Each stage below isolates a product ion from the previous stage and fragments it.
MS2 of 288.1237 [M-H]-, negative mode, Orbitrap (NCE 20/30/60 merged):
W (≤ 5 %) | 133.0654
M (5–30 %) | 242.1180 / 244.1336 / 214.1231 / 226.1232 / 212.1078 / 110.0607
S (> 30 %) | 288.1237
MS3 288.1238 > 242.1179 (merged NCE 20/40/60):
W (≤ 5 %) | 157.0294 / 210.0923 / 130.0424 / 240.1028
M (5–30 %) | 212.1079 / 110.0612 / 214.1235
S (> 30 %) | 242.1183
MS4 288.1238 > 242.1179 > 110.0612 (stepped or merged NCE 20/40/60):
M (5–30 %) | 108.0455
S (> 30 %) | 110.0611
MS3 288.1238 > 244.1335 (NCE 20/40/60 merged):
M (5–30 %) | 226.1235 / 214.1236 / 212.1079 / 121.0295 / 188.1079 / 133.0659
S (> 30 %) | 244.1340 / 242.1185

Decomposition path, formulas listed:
C16H18NO4- -(CH2O2)-> C15H16NO2- -(C9H8O)-> C6H8NO-
C16H18NO4- -(CO2)-> C15H18NO2-
FORMULA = C16H19NO4
SMILES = O=C(O)C1CCCCN1C(=O)c1cccc2c1COCC2
